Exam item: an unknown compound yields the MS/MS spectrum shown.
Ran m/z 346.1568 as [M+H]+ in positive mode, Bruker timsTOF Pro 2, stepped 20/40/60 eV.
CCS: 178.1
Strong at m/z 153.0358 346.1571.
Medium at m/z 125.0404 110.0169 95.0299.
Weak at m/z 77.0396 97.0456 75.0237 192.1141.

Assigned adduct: [M+H]+. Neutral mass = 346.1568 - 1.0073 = 345.1495 Da.
formula_candidates=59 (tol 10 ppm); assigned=C18H20FN3O3; error=+1.9 ppm; rdbe=10
Can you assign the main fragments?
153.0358 C8H6FO2+, loss of C10H15N3O
125.0404 C7H6FO+, loss of C11H15N3O2
95.0299 C6H4F+, loss of C12H17N3O3
Substructure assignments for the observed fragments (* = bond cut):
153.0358 *C(=O)c1cccc(OC)c1F
125.0404 *c1cccc(OC)c1F
95.0299 *c1cccc(*)c1F
Solution: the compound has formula C18H20FN3O3 and SMILES c1ccc(C(=O)N2CC3CCCC3(c3nnc(C)o3)C2)c(F)c1OC.
